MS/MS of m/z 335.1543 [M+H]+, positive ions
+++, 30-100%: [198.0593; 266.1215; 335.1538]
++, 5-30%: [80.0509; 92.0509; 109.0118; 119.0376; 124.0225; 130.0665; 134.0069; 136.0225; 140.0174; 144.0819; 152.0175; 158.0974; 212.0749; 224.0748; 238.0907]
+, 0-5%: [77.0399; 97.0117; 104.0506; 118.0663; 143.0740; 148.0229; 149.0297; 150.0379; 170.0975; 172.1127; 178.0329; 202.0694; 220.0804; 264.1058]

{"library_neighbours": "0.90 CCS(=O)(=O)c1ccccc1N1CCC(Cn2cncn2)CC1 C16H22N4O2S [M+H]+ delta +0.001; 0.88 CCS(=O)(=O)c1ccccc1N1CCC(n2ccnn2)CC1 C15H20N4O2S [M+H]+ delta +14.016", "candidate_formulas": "C16H22N4O2S (+2.0 ppm), C13H26ClF3N2S (+3.9 ppm), C23H23Cl (-5.4 ppm), C8H18F4N8O2 (-5.6 ppm), C18H23ClN2O2 (+6.6 ppm); 53 CHNOPSFCl formulas within 10 ppm", "formula": "C16H22N4O2S", "fragments": "266.1215 C14H20NO2S+; 198.0593 C9H12NO2S+; 152.0175 C7H6NOS+; 144.0819 C10H10N+; 124.0225 C6H6NS+", "groups": "sulfone, aniline nitrogen, benzene ring, piperidine", "smiles": "CCS(=O)(=O)c1ccccc1N1CCC(Cn2ccnn2)CC1", "instrument": "Bruker timsTOF Pro 2", "collision_energy": "stepped 20/40/60 eV", "ccs": "177.3"}
